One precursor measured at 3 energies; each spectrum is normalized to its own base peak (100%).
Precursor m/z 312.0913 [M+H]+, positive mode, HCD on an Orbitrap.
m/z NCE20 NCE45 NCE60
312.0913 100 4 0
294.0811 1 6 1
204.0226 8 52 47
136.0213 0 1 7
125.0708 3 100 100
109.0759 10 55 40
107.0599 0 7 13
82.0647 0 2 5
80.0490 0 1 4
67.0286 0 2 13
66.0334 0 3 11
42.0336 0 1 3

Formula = C15H13N5OS
Smiles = Cc1cc(C)nc(C(=O)Nc2nc(-c3ccccn3)cs2)n1
